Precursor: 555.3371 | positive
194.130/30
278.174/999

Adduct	[2M+H]+
Formula	C12H19N7O
Precursor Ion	C24H39N14O2+
Rdbe	7
Smiles	Cc1cc(C(=O)NC(C)c2nnnn2C)nn1C(C)C
Instrument	Bruker timsTOF Pro 2
Collision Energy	20 eV
Ccs	218.7
